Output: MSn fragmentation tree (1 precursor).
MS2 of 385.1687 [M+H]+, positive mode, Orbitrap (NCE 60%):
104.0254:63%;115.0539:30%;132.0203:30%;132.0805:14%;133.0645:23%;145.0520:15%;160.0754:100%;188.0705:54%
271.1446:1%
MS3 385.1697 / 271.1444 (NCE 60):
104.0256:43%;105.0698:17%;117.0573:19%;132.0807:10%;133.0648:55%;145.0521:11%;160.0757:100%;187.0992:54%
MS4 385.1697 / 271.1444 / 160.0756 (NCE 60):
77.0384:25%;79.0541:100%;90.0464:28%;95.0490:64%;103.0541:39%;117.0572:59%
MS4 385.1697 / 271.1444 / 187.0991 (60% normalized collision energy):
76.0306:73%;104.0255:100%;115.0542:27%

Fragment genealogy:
C20H25N4O2S+, minus C4H6N2S gives C16H19N2O2+, minus C6H9NO gives C10H10NO+
C20H25N4O2S+, minus C4H6N2S gives C16H19N2O2+, minus C4H6NO gives C12H13NO+
Formula	C20H24N4O2S
Smiles	Cc1csc(N2CCN(C(=O)c3ccc(C(=O)NC4CC4)cc3)CC2C)n1
